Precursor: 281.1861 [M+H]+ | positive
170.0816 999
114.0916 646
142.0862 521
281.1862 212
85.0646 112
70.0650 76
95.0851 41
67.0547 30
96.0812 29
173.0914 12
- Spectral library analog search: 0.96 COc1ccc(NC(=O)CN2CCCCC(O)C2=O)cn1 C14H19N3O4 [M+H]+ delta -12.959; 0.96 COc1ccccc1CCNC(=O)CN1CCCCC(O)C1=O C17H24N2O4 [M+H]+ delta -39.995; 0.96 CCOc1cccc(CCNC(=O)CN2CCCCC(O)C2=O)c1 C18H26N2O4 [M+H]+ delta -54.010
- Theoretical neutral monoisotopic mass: 280.1787
- Candidate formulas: C15H24N2O3 (+0.5 ppm), C13H26F2N2S (+1.2 ppm), C12H25FN2O4 (-3.6 ppm), C15H27ClF2 (+6.7 ppm), C15H24F4 (-9.2 ppm); 13 CHNOPSFCl formulas within 10 ppm
- What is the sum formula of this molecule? C15H24N2O3
- Note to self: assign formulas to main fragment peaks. 170.0816 C8H12NO3+, 142.0862 C7H12NO2+, 114.0916 C6H12NO+
- Putative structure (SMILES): C(NC(=O)CN1CCCCC(O)C1=O)C1=CCCCC1
- Instrument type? Bruker timsTOF Pro 2
- CE: stepped 20/40/60 eV
- Collision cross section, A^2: 167.9
